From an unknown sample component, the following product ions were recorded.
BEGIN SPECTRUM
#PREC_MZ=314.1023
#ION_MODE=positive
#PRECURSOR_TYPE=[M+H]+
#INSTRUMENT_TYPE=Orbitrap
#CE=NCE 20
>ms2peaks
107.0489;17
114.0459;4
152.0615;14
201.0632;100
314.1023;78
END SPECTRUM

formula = C13H11F4N5
smiles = Fc1cncnc1NC1CN(c2cc(C(F)(F)F)ccn2)C1
